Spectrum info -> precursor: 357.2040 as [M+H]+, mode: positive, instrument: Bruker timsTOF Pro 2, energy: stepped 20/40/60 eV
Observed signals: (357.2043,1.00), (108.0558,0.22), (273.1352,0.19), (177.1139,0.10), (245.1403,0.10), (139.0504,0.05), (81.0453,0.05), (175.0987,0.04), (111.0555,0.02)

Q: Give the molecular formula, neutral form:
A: C18H24N6O2
Q: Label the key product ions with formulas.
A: 245.1403 C13H17N4O+, 177.1139 C9H13N4+, 108.0558 C5H6N3+
Q: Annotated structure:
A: C(C)(C)c1nnc2ccc(NC(=O)CCCc3nc(CCC)no3)cn12
